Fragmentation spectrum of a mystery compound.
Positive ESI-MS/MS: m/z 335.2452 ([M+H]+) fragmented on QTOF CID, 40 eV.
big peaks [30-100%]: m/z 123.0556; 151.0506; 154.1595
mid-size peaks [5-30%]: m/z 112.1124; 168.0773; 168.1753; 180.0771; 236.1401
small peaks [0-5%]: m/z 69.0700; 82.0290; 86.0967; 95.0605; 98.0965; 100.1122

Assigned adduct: [M+H]+. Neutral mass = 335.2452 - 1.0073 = 334.2379 Da.
Accurate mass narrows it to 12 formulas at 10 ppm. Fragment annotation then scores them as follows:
C11H30N10S +1.1 ppm, 36%
C18H30N4O2 +3.1 ppm, 100%
C11H27FN10O +7.7 ppm, 37%
C23H30N2 -8.9 ppm, 36%
Selected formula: C18H30N4O2 (error +3.1 ppm, RDBE 6).
Fragment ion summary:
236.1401 C12H18N3O2+, loss of C6H13N
180.0771 C8H10N3O2+, loss of C10H21N
168.1753 C11H22N+, loss of C7H9N3O2
168.0773 C7H10N3O2+, loss of C11H21N
154.1595 C10H20N+, loss of C8H11N3O2
151.0506 C7H7N2O2+, loss of C11H24N2
123.0556 C6H7N2O+, loss of C12H24N2O
112.1124 C7H14N+, loss of C11H17N3O2
100.1122 C6H14N+, loss of C12H17N3O2
Fragment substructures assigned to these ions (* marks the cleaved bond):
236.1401 *C(CNC(=O)c1nc(C)c(C)[nH]c1=O)C(C)C
180.0771 *CNC(=O)c1nc(C)c(C)[nH]c1=O
168.1753 *CC(C(C)C)N1CCC(C)CC1
168.0773 *NC(=O)c1nc(C)c(C)[nH]c1=O
Hence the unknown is Cc1nc(C(=O)NCC(C(C)C)N2CCC(C)CC2)c(=O)[nH]c1C, corresponding to C18H30N4O2.
